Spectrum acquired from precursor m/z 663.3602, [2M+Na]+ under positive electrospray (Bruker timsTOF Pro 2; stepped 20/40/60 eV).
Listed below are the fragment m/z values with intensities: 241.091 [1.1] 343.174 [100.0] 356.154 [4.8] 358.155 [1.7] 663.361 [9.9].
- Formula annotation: C16H24N4O3
- Unsaturation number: 7
